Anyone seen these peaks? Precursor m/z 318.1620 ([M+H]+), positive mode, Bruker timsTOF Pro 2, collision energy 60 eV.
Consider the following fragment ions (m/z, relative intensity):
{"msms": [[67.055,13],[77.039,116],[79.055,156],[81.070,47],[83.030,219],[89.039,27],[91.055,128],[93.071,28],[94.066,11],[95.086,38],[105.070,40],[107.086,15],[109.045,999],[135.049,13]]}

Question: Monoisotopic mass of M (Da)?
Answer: 317.1540
Question: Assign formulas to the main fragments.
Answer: 109.045 C7H6F+, 95.086 C7H11+, 81.070 C6H9+
Question: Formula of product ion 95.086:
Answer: C7H11+
Question: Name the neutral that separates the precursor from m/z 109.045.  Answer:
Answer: C10H15N3O2
Question: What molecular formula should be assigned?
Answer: C17H20FN3O2
Question: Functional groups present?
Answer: alcohol, aniline nitrogen, benzene ring, pyrrolidine, aryl fluoride
Question: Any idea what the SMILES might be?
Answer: c1cc(F)ccc1Cc1noc(N2CC3CCCC3(CO)C2)n1
Question: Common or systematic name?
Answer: rac-[(3aR,6aR)-2-{3-[(4-fluorophenyl)methyl]-1,2,4-oxadiazol-5-yl}-octahydrocyclopenta[c]pyrrol-3a-yl]methanol
